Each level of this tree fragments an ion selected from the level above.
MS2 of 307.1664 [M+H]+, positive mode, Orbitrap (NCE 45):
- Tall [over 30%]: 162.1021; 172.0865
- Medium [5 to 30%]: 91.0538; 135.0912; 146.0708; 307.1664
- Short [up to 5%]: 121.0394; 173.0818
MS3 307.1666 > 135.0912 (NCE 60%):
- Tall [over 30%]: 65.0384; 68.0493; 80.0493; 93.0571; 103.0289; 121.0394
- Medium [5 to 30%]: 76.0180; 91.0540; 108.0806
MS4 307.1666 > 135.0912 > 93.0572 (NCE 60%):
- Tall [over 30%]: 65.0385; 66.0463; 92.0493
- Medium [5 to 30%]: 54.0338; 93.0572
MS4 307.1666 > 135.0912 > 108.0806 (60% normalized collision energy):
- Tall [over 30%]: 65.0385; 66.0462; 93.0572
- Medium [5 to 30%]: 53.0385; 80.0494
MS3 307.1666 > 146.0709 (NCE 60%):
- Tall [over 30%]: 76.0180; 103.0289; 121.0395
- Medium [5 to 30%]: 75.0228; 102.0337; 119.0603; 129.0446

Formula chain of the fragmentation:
C17H19N6+ -(C9H8N4)-> C8H11N2+ -(C2H4N)-> C6H7N+
C17H19N6+ -(C9H8N4)-> C8H11N2+ -(CHN)-> C7H10N+
C17H19N6+ -(C9H11N3)-> C8H8N3+
FORMULA	C17H18N6
SMILES	c1c(C2CC2)ncnc1N1CCN(c2cc(C#N)ccn2)CC1
